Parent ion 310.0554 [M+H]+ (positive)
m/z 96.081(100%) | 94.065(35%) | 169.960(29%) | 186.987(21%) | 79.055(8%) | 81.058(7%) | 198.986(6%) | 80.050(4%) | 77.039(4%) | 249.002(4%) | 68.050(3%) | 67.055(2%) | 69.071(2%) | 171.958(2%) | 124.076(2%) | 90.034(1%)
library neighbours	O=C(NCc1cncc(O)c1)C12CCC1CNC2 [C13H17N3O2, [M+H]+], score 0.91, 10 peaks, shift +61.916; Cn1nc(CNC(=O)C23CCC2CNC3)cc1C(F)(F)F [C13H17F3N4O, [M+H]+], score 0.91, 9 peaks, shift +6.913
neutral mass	309.0477
formula	C13H16BrN3O
name	rac-(1R,5R)-N-[(3-bromopyridin-2-yl)methyl]-3-azabicyclo[3.2.0]heptane-1-carboxamide
smiles	O=C(NCc1ncccc1Br)C12CCC1CNC2
instrument	Bruker timsTOF Pro 2
collision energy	40 eV
ccs	168.2
